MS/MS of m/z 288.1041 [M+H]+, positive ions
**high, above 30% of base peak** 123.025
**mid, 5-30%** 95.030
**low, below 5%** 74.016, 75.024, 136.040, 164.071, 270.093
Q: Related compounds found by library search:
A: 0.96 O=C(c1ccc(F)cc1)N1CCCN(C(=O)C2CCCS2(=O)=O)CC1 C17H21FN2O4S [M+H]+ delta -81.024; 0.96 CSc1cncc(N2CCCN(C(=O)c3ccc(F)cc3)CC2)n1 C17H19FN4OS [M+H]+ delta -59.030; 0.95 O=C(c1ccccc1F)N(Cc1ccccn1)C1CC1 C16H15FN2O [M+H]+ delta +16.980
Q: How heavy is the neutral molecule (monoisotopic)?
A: 287.0958
Q: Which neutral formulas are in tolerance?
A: C11H17F4NOS (+0.4 ppm), C8H16ClF2N5O2 (+2.7 ppm), C16H14FNO3 (+3.7 ppm), C10H23Cl2N3S (-7.5 ppm), C11H23ClFNS2 (+8.3 ppm); 34 CHNOPSFCl formulas within 10 ppm
Q: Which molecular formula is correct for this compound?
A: C16H14FNO3
Q: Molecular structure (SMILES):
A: O=C(Nc1ccc2c(c1)OCCCO2)c1ccc(F)cc1
Q: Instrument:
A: Bruker timsTOF Pro 2
Q: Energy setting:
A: 40 eV
